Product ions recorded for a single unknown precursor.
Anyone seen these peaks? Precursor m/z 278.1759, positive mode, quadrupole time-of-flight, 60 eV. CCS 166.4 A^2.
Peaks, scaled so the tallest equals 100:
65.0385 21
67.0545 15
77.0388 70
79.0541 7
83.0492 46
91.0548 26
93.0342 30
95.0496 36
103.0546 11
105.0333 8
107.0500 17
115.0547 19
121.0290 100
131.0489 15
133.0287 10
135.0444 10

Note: [M+H]+ assumed; M = 278.1759 - 1.0073 = 277.1686 Da.
9 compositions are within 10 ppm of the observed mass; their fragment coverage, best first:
C16H23NO3 +3.0 ppm, 100%
C9H23N7OS +0.5 ppm, 56%
C14H20FN5 -6.0 ppm, 54%
C11H24ClN5O +6.1 ppm, 41%
Formula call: C16H23NO3 | +3.0 ppm | RDBE 6
Going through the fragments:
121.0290 C7H5O2+, loss of C9H19NO
115.0547 C9H7+, loss of C7H17NO3
107.0500 C7H7O+, loss of C9H17NO2
95.0496 C6H7O+, loss of C10H17NO2
93.0342 C6H5O+, loss of C10H19NO2
91.0548 C7H7+, loss of C9H17NO3
83.0492 C5H7O+, loss of C11H17NO2
77.0388 C6H5+, loss of C10H19NO3; phenyl
65.0385 C5H5+, loss of C11H19NO3
Likely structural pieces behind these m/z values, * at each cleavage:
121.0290 *Oc1ccccc1C(*)=O
107.0500 *COc1ccccc1*
95.0496 *Oc1ccccc1*
93.0342 *Oc1ccccc1*
Everything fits CCC(C)NC(=O)c1ccccc1OCC1CCCO1, a C16H23NO3 molecule.
